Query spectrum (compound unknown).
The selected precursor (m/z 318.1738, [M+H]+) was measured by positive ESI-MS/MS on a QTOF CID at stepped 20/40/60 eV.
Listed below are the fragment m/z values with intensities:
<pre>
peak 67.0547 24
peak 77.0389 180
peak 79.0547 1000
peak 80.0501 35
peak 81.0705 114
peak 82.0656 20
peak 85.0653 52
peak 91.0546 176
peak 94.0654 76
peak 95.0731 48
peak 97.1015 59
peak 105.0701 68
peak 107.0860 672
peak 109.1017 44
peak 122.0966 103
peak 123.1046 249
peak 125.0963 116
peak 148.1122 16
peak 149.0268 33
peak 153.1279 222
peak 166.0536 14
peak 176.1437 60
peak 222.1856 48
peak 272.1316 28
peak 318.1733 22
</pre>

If [M+H]+ is correct, the neutral compound is 318.1738 - 1.0073 = 317.1665 Da.
Accurate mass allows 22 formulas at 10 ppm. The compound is C15H27NO4S (+1.4 ppm, 3 rings plus double bonds).
Product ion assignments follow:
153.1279 C10H17O+, loss of C5H11NO3S
125.0963 C8H13O+, loss of C7H15NO3S
123.1046 C8H13N+, loss of C7H15O4S
107.0860 C8H11+, loss of C7H17NO4S
91.0546 C7H7+, loss of C8H21NO4S
79.0547 C6H7+, loss of C9H21NO4S
77.0389 C6H5+, loss of C9H23NO4S
Answer: C15H27NO4S, CCOC1CC(NS(=O)(=O)C2(COC)CC2)C12CCCC2
